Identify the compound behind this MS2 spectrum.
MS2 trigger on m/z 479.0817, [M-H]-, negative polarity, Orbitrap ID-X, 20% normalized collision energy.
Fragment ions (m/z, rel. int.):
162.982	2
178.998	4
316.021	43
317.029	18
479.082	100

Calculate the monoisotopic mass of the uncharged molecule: 480.0904
List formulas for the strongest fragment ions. 317.029 C15H9O8-; 316.021 C15H8O8-
Interpret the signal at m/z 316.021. C15H8O8-
Predicted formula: C21H20O13
Compound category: Phenylpropanoids and polyketides > Flavonoids > Flavonoid glycosides
Pathway, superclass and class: Shikimates and Phenylpropanoids / Flavonoids / Flavonols
Proposed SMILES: O=c1c(OC2OC(CO)C(O)C(O)C2O)c(-c2cc(O)c(O)c(O)c2)oc2cc(O)cc(O)c12
Any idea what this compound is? myricetin-3-O-hexoside
